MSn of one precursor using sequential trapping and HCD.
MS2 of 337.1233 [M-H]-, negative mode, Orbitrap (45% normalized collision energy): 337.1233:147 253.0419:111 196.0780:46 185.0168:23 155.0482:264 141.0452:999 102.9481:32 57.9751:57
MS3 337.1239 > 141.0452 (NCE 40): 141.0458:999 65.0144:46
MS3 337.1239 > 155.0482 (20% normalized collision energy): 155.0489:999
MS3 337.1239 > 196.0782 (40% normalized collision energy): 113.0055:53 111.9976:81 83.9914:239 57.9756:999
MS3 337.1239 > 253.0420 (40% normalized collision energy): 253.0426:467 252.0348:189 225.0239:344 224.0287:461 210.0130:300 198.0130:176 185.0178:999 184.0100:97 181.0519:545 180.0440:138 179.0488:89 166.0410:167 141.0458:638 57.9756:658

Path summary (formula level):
C17H17N6S- -(C5H10N)-> C12H7N5S-
1. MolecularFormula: C17H18N6S
2. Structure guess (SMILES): c1ccc2[nH]c(-c3nn4c(CN5CCCCC5)nnc4s3)cc2c1
3. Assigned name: 2-[3-(piperidin-1-ylmethyl)[1,2,4]triazolo[3,4-b][1,3,4]thiadiazol-6-yl]-1H-indole
